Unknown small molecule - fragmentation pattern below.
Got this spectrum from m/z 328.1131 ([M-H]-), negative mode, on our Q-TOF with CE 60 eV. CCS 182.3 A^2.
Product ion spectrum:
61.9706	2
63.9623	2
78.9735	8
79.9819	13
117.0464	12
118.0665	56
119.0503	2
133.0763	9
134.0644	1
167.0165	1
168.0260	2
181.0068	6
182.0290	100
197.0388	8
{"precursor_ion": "C17H18N3O2S-", "formula": "C17H19N3O2S", "rdbe": "10", "groups": "tertiary amine, nitrile, sulfonamide, benzene ring", "smiles": "CC(c1cccc(S(N)(=O)=O)c1)N(C)Cc1ccc(C#N)cc1", "name": "3-(1-{[(4-cyanophenyl)methyl](methyl)amino}ethyl)benzene-1-sulfonamide"}
